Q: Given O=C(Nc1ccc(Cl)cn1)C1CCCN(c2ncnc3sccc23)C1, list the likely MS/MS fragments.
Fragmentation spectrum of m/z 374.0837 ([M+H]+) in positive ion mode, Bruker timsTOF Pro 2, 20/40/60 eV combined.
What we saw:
(67.054 8) C5H7+
(94.066 21) C6H8N+
(111.995 6) C5H3ClN+
(129.022 5) C5H6ClN2+
(135.002 14) C6H3N2S+
(141.022 6) C6H6ClN2+
(152.028 4) C6H6N3S+
(153.012 42)
(164.029 10) C7H6N3S+
(176.028 5) C8H6N3S+
(190.044 12) C9H8N3S+
(195.033 7)
(218.075 20) C11H12N3S+
(223.063 4) C11H12ClN2O+
(228.059 18) C12H10N3S+
(229.057 4)
(246.070 96) C12H12N3OS+
(374.085 100) C17H17ClN5OS+
Ion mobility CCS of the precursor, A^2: 187.2
